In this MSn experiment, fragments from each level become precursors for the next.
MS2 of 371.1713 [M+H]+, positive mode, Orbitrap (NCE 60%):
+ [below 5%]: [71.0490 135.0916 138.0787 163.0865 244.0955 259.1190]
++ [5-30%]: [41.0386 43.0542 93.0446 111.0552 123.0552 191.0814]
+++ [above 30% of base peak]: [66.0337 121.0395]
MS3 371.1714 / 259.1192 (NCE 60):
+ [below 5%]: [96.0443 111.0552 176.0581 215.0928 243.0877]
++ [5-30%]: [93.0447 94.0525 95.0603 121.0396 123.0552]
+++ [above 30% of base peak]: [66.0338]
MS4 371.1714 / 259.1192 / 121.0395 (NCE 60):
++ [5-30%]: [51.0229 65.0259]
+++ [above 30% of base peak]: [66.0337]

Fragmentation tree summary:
C19H23N4O4+, minus C6H8O2 gives C13H15N4O2+, minus C7H10N2O gives C6H5N2O+
Q: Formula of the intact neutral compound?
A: C19H22N4O4
Q: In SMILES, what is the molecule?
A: COc1ccc(NC(C)=O)cc1NC(=O)c1ccnc(NC(=O)C(C)C)c1
